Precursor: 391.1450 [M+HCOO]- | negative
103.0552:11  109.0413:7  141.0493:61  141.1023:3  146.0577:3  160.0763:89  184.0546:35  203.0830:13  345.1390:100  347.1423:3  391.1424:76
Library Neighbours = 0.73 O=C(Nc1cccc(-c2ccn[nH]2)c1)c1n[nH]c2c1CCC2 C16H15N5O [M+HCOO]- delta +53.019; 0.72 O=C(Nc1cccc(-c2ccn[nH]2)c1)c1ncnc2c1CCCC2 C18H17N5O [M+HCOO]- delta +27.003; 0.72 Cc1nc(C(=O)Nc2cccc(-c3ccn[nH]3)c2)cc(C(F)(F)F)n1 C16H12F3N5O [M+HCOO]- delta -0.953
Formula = C17H22N4O2S
Fragments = 345.1390 C17H21N4O2S-, 203.0830 C11H11N2O2-, 184.0546 C7H10N3OS-, 160.0763 C10H10NO-, 141.0493 C6H9N2S-, 103.0552 C8H7-
Smiles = C(=O)(NCCc1cccc(C(=O)NC)c1)NC(C)c1csc(C)n1
Instrument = Bruker timsTOF Pro 2
Collision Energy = stepped 20/40/60 eV
Ccs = 192.8
